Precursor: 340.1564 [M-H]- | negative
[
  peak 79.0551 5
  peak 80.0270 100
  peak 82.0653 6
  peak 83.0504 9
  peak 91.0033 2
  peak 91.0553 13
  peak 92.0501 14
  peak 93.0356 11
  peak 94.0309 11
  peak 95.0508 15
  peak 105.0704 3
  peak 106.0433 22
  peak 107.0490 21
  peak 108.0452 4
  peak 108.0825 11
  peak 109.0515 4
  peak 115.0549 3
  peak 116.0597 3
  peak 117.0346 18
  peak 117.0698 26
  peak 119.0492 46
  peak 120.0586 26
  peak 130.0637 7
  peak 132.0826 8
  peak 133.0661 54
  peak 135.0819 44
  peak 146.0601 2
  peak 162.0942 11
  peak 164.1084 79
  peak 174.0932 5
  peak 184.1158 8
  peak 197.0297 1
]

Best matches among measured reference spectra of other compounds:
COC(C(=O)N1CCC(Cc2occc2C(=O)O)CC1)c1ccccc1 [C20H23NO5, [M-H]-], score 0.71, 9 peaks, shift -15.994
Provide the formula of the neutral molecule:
C20H23NO4
Tentative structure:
CC(C(=O)N1CCC(Cc2occc2C(=O)O)CC1)c1ccccc1
MS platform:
Bruker timsTOF Pro 2
Energy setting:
60 eV
Collision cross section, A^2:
185.3
